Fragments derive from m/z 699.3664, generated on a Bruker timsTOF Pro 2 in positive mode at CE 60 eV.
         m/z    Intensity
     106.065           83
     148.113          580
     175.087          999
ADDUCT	[2M+H]+
FORMULA	C21H23N3O2
SMILES	CC1CCc2ccccc2N1C(=O)CNc1ccc2c(c1)C(=O)NCC2
NAME	7-{[2-(2-methyl-1,2,3,4-tetrahydroquinolin-1-yl)-2-oxoethyl]amino}-1,2,3,4-tetrahydroisoquinolin-1-one
